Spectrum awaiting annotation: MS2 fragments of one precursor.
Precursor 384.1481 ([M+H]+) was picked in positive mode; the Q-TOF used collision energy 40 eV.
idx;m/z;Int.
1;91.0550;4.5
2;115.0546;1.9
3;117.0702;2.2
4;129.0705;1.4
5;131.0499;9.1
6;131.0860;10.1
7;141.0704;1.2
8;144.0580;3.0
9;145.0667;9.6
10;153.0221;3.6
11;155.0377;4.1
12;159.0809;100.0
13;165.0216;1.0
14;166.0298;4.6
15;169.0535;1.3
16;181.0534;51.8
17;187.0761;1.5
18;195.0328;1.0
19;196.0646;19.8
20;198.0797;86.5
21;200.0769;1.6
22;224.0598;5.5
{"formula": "C21H22ClN3O2", "smiles": "c12ccccc1c(CC(=O)N1CCC(c3ncc(Cl)cn3)CC1)c(CC)o2"}
